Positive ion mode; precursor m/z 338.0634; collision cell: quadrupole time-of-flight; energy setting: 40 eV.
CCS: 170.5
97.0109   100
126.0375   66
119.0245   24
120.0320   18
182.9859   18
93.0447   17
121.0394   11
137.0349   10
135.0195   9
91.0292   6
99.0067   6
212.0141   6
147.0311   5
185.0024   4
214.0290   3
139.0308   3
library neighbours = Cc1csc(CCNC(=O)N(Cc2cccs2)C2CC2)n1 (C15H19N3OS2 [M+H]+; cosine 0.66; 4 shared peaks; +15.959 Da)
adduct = [M+H]+
formula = C14H15N3O3S2
fragments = 182.9859 C6H3N2O3S+; 126.0375 C6H8NS+; 120.0320 C6H4N2O+; 119.0245 C6H3N2O+; 97.0109 C5H5S+
rdbe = 9
smiles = c1c(S(=O)(=O)N(C)Cc2ccsc2)cnc2onc(CC)c12
name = 3-ethyl-N-methyl-N-[(thiophen-3-yl)methyl]-[1,2]oxazolo[5,4-b]pyridine-5-sulfonamide
